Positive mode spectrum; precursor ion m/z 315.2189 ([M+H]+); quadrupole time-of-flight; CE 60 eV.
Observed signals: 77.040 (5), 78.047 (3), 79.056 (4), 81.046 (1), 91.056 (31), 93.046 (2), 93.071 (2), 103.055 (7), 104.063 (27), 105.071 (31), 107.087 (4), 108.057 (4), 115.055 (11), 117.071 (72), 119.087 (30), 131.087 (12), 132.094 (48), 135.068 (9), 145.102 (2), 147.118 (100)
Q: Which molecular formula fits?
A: C18H26N4O
Q: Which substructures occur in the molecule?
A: methoxy; tertiary amine; benzene ring; pyrrolidine
Q: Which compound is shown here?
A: 5-[(2S,4R)-1-[(3-tert-butylphenyl)methyl]-4-methoxypyrrolidin-2-yl]-1H-1,2,4-triazole
Q: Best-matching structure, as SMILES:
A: COC1CC(c2ncn[nH]2)N(Cc2cccc(C(C)(C)C)c2)C1
